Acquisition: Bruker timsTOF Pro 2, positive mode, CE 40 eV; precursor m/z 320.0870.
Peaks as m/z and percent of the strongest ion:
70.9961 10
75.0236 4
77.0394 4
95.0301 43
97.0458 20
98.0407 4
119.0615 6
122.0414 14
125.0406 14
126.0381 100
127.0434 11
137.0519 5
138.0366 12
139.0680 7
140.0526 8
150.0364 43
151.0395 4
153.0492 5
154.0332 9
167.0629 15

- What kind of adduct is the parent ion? [M+H]+
- Calculate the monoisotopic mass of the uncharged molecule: 319.0791
- Precursor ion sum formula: C15H15FN3O2S+
- What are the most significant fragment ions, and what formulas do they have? 125.0406 C7H6FO+, 97.0458 C6H6F+, 95.0301 C6H4F+
- Assign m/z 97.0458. C6H6F+
- The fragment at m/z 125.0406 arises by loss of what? C8H9N3OS
- What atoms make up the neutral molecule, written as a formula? C15H14FN3O2S
- Index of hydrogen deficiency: 10
- Groups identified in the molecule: benzene ring; thiazole; aryl fluoride
- Any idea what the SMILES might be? o1nc(COc2cccc(F)c2)nc1Cc1csc(CC)n1
